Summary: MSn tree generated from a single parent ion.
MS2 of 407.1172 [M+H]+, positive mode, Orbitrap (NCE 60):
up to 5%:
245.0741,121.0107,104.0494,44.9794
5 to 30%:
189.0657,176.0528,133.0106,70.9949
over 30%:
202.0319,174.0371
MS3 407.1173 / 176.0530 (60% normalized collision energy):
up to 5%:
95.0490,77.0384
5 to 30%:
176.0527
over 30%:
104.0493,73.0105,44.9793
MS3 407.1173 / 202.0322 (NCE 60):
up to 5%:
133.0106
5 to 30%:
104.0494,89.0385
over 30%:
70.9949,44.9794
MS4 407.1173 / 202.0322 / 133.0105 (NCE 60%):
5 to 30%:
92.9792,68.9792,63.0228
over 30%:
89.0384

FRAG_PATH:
C21H19N4O3S+, minus C11H9N3O3 gives C10H10NS+
C21H19N4O3S+, minus C10H11N3O2 gives C11H8NOS+
Q: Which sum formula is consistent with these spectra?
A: C21H18N4O3S
Q: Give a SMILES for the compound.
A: Cc1nc(-c2ccccc2)sc1C(=O)NCCn1nc(-c2ccco2)ccc1=O
